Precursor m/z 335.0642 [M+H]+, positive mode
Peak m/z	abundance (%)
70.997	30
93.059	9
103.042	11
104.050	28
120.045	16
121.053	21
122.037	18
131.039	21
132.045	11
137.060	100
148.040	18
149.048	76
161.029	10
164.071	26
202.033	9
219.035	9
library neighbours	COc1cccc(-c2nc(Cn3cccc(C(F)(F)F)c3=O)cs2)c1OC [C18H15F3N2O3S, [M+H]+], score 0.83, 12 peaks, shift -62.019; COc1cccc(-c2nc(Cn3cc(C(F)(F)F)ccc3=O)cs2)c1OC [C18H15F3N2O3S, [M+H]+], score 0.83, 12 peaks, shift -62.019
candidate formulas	C11H15N2O8P (+1.0 ppm), C14H11F5N2S (+1.8 ppm), C14H14N4O2S2 (+3.3 ppm), C16H12F2N2O2S (-5.5 ppm), C24H8F2 (-7.4 ppm); 113 CHNOPSFCl formulas within 10 ppm
formula	C14H14N4O2S2
precursor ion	C14H15N4O2S2+
fragments	202.033 C11H8NOS+; 161.029 C9H7NS+; 137.060 C8H9O2+
smiles	COc1cccc(-c2nc(CSc3nnc[nH]3)cs2)c1OC
instrument	Bruker timsTOF Pro 2
collision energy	60 eV
ccs	171.9
